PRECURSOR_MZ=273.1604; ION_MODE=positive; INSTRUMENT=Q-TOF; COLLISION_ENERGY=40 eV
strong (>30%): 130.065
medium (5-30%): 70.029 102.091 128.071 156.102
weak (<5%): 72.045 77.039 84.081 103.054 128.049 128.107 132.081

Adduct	[M+H]+
Formula	C16H20N2O2
Fragments	156.102 C8H14NO2+, 130.065 C9H8N+, 128.071 C6H10NO2+, 102.091 C5H12NO+, 70.029 C3H4NO+
Smiles	CC1CN(C(=O)CCn2ccc3ccccc32)CCO1
